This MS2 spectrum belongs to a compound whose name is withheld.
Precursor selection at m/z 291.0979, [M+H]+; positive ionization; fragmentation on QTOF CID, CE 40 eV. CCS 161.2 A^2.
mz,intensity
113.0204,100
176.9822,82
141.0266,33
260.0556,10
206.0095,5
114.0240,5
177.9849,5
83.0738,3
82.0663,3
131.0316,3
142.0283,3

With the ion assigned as [M+H]+, the free molecule has mass 291.0979 - 1.0073 = 290.0906.
Mass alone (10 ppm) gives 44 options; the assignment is C12H16F2N2O2S, error +2.0 ppm, RDBE 5.
Main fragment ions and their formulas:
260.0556 C11H12F2NO2S+, loss of methylamine (CH5N)
206.0095 C7H6F2NO2S+, loss of C5H11N
176.9822 C6H3F2O2S+, loss of C6H14N2
113.0204 C6H3F2+, loss of C6H14N2O2S
83.0738 C5H9N+, loss of C7H8F2NO2S
82.0663 C5H8N+, loss of C7H9F2NO2S
The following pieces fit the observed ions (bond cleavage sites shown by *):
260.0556 *C1CCCN(S(=O)(=O)c2ccc(F)c(F)c2)C1
176.9822 *S(=O)(=O)c1ccc(F)c(F)c1
113.0204 *c1ccc(F)c(F)c1
83.0738 *C1CCCN(*)C1
The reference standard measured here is 1-(3,4-difluorobenzenesulfonyl)-N-methylpiperidin-3-amine, C12H16F2N2O2S, CNC1CCCN(S(=O)(=O)c2ccc(F)c(F)c2)C1.
